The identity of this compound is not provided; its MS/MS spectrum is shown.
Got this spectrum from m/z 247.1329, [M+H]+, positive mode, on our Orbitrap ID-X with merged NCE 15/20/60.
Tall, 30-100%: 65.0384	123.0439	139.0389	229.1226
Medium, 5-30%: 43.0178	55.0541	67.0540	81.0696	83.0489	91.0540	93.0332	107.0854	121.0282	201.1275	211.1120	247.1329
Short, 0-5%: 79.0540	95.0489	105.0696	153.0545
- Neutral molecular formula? C15H18O3
- NP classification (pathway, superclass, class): Terpenoids / Sesquiterpenoids
- Tentative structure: CC1=CCCC2(C)OC2C(=O)c2c(C)coc2C1
- State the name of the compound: Zederone
